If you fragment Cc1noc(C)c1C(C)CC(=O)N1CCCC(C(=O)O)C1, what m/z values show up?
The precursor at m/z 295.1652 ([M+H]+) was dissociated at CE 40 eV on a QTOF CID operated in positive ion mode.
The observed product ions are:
166.087 (0.06) = C9H12NO2+, 130.087 (0.29) = C6H12NO2+, 128.071 (0.11) = C6H10NO2+, 124.076 (1.00) = C7H10NO+, 112.076 (0.60) = C6H10NO+, 106.065 (0.02) = C7H8N+, 98.060 (0.02) = C5H8NO+, 97.064 (0.02) = C6H9O+
96.081 (0.05) = C6H10N+, 84.081 (0.77) = C5H10N+, 82.065 (0.67) = C5H8N+, 67.042 (0.02) = C4H5N+
Ion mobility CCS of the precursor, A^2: 164.4
